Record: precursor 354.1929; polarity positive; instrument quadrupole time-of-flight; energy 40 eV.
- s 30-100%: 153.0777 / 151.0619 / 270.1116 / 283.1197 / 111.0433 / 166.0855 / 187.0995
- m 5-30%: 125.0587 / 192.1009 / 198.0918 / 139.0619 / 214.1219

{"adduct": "[M+H]+", "neutral_mass": "353.1852", "precursor_ion": "C19H24N5O2+", "fragments": "198.0918 C13H12NO+, 187.0995 C10H11N4+, 153.0777 C6H9N4O+, 151.0619 C6H7N4O+, 139.0619 C5H7N4O+", "formula": "C19H23N5O2", "rdbe": "11", "groups": "methoxy, benzene ring, indole, piperidine, pyrimidine", "smiles": "COc1ccc2[nH]cc(C3CCN(c4ncnc(N)c4OC)CC3)c2c1"}
